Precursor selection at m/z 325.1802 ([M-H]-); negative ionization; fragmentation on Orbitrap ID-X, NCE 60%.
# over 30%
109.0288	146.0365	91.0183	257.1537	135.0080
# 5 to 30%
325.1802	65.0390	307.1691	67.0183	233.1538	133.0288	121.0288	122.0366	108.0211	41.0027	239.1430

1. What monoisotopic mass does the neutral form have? 326.1882
2. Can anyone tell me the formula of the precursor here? C21H25O3-
3. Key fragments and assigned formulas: 146.0365 C9H6O2-, 135.0080 C7H3O3-, 109.0288 C6H5O2-, 91.0183 C6H3O-, 65.0390 C5H5-
4. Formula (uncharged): C21H26O3
5. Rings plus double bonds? 9
6. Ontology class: Organic oxygen compounds > Organooxygen compounds
7. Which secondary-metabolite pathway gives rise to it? Polyketides; Aromatic polyketides; Catechols with side chains
8. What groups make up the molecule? ketone, phenol, benzene ring, long alkyl chain
9. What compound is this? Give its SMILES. O=C(CCCCCCCCc1ccccc1)c1c(O)cccc1O
10. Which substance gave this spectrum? Malabaricone a
